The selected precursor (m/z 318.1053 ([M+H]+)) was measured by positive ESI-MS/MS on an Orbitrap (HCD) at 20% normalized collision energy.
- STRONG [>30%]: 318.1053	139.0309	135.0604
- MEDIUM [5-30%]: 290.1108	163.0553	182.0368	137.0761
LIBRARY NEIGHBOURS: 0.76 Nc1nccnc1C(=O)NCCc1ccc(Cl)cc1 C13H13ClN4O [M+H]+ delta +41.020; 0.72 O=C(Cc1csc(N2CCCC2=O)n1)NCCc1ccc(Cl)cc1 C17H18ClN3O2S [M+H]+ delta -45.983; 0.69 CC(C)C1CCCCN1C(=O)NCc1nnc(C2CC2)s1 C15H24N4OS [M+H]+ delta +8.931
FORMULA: C18H17ClFNO
SMILES: O=C(NCCc1ccc(Cl)cc1)C1(c2ccc(F)cc2)CC1
